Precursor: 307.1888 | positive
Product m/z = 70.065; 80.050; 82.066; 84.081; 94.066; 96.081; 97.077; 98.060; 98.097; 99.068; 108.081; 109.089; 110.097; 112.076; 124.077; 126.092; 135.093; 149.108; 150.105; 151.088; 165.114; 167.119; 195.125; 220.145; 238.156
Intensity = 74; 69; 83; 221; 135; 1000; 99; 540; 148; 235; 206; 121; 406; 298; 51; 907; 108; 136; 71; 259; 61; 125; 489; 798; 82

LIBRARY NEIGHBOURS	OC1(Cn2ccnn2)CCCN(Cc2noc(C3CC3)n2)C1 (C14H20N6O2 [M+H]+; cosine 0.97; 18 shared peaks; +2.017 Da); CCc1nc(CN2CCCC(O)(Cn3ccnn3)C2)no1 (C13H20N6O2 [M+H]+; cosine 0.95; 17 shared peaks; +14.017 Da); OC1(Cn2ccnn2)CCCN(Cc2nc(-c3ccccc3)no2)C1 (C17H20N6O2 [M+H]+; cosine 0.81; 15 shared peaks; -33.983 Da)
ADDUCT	[M+H]+
CANDIDATE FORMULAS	C12H27N4O3P (-1.8 ppm), C14H22N6O2 (+3.6 ppm), C19H24F2O (+6.5 ppm); 18 CHNOPSFCl formulas within 10 ppm
FORMULA	C14H22N6O2
FRAGMENTS	220.145 C12H18N3O+, 126.092 C7H12NO+, 96.081 C6H10N+
RDBE	7
SMILES	CCCc1nc(CN2CCCC(O)(Cn3ccnn3)C2)no1
INSTRUMENT	Bruker timsTOF Pro 2
COLLISION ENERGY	40 eV
